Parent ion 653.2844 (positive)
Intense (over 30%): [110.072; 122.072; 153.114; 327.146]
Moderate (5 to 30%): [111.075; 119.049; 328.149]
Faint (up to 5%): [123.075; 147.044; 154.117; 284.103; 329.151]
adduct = [2M+H]+
formula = C17H18N4O3
groups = lactone, amide, benzene ring
smiles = c1cccc2c1C(=O)OC(C(=O)N(C)Cc1nnc3n1CCC3)C2
instrument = Bruker timsTOF Pro 2
collision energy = 60 eV
ccs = 239.1
